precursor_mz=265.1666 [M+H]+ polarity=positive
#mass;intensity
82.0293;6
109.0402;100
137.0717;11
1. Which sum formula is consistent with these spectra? C13H20N4O2
2. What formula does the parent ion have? C13H21N4O2+
3. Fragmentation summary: 137.0717 C7H9N2O+, 109.0402 C5H5N2O+, 82.0293 C4H4NO+
4. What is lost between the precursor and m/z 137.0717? C6H12N2O
5. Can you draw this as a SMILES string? CCn1cc(C(=O)N2CCCNC(=O)C2C)c(C)n1
6. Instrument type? Bruker timsTOF Pro 2
7. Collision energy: 60 eV
8. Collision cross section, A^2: 162.6
